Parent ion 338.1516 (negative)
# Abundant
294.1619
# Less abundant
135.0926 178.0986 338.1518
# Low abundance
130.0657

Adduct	[M-H]-
Neutral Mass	339.1583
Candidate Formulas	C19H21N3O3 (+1.7 ppm), C17H26NO4P (-3.2 ppm), C18H26ClNO3 (-3.7 ppm), C15H27ClFNO4 (-7.0 ppm); 43 CHNOPSFCl formulas within 10 ppm
Formula	C19H21N3O3
Smiles	CC(C)c1ncc(C(=O)NC2CC(C(=O)O)c3ccccc32)c(C)n1
Instrument	Bruker timsTOF Pro 2
Collision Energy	20 eV
Ccs	187.7
